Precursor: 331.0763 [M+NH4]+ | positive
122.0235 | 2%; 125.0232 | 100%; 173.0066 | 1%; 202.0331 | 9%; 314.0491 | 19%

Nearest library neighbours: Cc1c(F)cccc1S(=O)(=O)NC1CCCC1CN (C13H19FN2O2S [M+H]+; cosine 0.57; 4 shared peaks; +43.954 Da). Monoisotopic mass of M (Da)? 313.0420. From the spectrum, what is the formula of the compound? C13H12FNO5S. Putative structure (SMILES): c1(S(=O)(=O)NCc2ccc(C(=O)O)o2)ccc(F)cc1C. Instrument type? Orbitrap ID-X. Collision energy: 20% (normalized).
